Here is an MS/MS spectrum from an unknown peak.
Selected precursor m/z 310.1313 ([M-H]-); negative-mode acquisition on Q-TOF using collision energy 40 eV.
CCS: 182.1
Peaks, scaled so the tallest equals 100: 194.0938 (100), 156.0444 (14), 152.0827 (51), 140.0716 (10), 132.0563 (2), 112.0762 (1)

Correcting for [M-H]-, the parent compound comes out at 310.1313 + 1.0073 = 311.1386 Da.
Of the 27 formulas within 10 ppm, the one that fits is C16H17N5O2 (+1.1 ppm, RDBE 11).
Here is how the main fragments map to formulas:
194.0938 C9H12N3O2-, loss of C7H4N2
152.0827 C7H10N3O-, loss of C9H6N2O
Matched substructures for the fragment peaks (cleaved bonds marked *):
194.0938 *c1noc(C2(C)CCN(C(C)=O)C2)n1
152.0827 *c1noc(C2(C)CCN(*)C2)n1
All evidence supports C16H17N5O2 with the connectivity c12ccnc(-c3noc(C4(C)CCN(C(C)=O)C4)n3)c1cc[nH]2.
